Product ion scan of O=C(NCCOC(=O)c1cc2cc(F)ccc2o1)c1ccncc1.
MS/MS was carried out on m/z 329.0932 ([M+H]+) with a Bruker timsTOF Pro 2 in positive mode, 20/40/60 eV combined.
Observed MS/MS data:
(78.0338, 20) (79.0416, 21) (93.0574, 5) (94.0652, 30) (104.0496, 2) (106.0289, 35) (121.0764, 43) (149.0716, 63) (163.0196, 41) (207.0447, 4) (329.0935, 100)
